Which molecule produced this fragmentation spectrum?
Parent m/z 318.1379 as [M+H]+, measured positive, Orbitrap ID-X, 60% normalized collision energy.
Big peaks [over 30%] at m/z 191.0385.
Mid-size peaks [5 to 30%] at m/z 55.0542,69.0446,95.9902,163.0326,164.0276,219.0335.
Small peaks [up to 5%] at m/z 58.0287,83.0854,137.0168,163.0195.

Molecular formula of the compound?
C15H19N5OS
Deduced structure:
O=C(CSc1ccc(-n2cccn2)nn1)NC1CCCCC1
